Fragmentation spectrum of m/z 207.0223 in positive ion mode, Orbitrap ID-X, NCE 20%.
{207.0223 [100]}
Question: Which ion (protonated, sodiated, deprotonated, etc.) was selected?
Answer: [M+H]+
Question: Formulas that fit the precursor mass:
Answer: C9H6N2O2S (+0.1 ppm), C8H8ClFO3 (+2.1 ppm), C9H3F5 (-2.3 ppm), C7H8FO4P (+2.9 ppm); 8 CHNOPSFCl formulas within 5 ppm
Question: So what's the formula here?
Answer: C9H6N2O2S
